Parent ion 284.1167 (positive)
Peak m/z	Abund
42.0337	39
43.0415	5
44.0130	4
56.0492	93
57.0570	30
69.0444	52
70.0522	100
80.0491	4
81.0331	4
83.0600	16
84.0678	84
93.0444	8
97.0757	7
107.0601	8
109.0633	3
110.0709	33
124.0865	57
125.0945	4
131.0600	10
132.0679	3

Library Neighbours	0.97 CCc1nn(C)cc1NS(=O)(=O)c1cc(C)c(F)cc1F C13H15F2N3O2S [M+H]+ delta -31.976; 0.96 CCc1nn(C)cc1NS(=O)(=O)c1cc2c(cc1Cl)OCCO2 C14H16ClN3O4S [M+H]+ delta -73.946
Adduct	[M+H]+
Formula	C11H17N5O2S
Fragments	125.0945 C6H11N3+, 124.0865 C6H10N3+, 110.0709 C5H8N3+, 107.0601 C6H7N2+, 97.0757 C5H9N2+, 93.0444 C5H5N2+, 83.0600 C4H7N2+, 80.0491 C5H6N+
Smiles	CCc1nn(C)cc1NS(=O)(=O)c1c(C)cnn1C
Instrument	Orbitrap ID-X
Collision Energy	NCE 60%
